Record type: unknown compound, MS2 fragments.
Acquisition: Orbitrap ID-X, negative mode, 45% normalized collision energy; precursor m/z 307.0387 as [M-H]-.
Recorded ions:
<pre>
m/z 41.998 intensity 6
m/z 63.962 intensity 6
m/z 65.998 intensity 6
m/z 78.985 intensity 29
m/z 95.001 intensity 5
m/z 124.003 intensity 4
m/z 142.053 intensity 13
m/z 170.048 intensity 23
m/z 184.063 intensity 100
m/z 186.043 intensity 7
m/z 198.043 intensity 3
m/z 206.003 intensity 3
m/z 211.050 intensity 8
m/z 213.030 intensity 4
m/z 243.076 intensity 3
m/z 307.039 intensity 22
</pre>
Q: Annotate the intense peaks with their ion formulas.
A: 170.048 C10H6N2O-; 142.053 C9H6N2-; 78.985 CH3O2S-
Q: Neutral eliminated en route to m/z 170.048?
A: C3H5O4S
Q: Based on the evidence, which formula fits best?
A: C13H12N2O5S
Q: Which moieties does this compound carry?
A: ester; sulfone; methoxy; benzene ring; pyrimidine
Q: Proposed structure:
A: COC(=O)c1c(S(C)(=O)=O)[nH]c(-c2ccccc2)nc1=O
Q: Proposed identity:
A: methyl 4-(methylsulfonyl)-6-oxo-2-phenyl-1,6-dihydro-5-pyrimidinecarboxylate
